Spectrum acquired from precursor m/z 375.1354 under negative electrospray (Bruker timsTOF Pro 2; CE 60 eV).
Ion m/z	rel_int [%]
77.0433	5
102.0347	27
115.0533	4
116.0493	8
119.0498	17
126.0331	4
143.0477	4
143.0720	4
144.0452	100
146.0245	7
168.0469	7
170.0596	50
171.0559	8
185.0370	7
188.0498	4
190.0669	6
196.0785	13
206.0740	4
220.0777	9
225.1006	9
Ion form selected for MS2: [M-H]-. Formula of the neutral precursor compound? C22H20N2O4. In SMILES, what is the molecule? O=C(O)C1CCN(C(=O)c2ccccc2-c2ncc(-c3ccccc3)o2)CC1.
